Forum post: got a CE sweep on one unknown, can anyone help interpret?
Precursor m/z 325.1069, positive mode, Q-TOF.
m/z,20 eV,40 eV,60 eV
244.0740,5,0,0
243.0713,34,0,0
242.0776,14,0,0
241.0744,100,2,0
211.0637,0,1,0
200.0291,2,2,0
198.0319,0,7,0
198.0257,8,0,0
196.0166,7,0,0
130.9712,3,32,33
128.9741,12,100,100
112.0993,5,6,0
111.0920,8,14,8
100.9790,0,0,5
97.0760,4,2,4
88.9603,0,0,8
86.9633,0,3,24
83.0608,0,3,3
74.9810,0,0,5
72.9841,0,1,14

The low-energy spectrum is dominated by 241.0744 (C11H14ClN2O2+), the high-energy spectrum by 128.9741 (C5H2ClO2+).
Q: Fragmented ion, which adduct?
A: [M+H]+
Q: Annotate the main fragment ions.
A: 241.0744 C11H14ClN2O2+, 128.9741 C5H2ClO2+, 111.0920 C6H11N2+, 72.9841 C3H2Cl+
Q: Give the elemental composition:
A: C14H17ClN4O3
Q: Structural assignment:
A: Cc1nc(CN(C)C2CCN(C(=O)c3ccoc3Cl)C2)no1
